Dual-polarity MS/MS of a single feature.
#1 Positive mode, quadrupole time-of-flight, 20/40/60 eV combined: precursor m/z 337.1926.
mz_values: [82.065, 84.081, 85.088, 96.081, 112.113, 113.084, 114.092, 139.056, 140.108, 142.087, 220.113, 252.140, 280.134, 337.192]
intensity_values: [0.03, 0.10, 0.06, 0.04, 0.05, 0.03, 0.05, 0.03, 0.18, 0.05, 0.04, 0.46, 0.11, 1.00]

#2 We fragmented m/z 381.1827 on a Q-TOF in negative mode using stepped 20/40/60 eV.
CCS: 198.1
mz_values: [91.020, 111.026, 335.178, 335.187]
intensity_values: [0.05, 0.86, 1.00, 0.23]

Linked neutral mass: 336.1853 from 337.1926 as [M+H]+, 336.1845 from 381.1827 as [M+HCOO]-
Formula	C18H25FN2O3
Fragments	from the [M+HCOO]- precursor, 335.178 C18H24FN2O3-; 111.026 C6H4FO-
Smiles	O=C(NC1CC1)C(O)C1CCN(CCOc2ccc(F)cc2)CC1
